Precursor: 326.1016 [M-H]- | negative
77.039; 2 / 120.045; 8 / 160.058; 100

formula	C16H16F3NO3
fragments	160.058 C7H8F2NO-; 120.045 C7H6NO-
smiles	O=C(NCC(C(=O)O)c1ccc(F)cc1)C1CC2(C1)CC2(F)F
name	3-({1,1-difluorospiro[2.3]hexan-5-yl}formamido)-2-(4-fluorophenyl)propanoic acid
instrument	Bruker timsTOF Pro 2
collision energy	20/40/60 eV combined
ccs	178.2
